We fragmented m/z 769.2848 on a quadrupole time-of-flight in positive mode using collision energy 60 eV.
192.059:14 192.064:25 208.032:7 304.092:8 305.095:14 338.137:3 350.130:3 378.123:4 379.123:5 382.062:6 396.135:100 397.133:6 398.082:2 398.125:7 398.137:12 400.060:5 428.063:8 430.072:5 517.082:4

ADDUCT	[2M+Na]+
FORMULA	C19H23N3O3S
FRAGMENTS	396.135 C19H23N3NaO3S+; 350.130 C18H21N3NaOS+; 192.064 C8H11NNaO3+; 192.059 C9H10N3S+
RDBE	10
SMILES	Cc1nc(NC(=O)CN2CCCCC(O)C2=O)sc1Cc1ccccc1
